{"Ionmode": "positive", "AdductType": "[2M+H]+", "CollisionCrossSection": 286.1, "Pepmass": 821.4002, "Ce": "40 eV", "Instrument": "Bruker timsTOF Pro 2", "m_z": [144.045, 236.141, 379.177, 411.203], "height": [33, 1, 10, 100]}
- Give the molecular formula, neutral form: C22H26N4O4
- Precursor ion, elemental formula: C44H53N8O8+
- Putative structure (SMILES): C1CN(C(=O)c2cccc3cc[nH]c23)CCC1(OC)c1nc(C2CCOCC2)no1
- What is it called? 7-{4-methoxy-4-[3-(oxan-4-yl)-1,2,4-oxadiazol-5-yl]piperidine-1-carbonyl}-1H-indole
